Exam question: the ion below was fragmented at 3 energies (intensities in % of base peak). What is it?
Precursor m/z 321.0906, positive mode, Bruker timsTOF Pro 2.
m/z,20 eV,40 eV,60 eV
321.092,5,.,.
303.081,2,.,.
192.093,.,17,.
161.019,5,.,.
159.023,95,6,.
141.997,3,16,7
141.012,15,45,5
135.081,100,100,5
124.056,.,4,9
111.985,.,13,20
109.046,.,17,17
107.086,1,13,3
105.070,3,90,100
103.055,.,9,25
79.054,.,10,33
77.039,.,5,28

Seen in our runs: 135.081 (C9H11O+) tops the low-energy scan, 105.070 (C8H9+) tops the high-energy scan.
1. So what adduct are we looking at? [M+H]+
2. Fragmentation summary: 141.997 C5H4NO2S+; 141.012 C5H5N2OS+; 135.081 C9H11O+; 111.985 C4H2NOS+; 107.086 C8H11+; 105.070 C8H9+; 103.055 C8H7+; 79.054 C6H7+
3. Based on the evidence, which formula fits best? C15H16N2O4S
4. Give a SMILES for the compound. COc1ccc(C)cc1CC(=O)NCc1nc(C(=O)O)cs1
5. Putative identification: 2-{[2-(2-methoxy-5-methylphenyl)acetamido]methyl}-1,3-thiazole-4-carboxylic acid
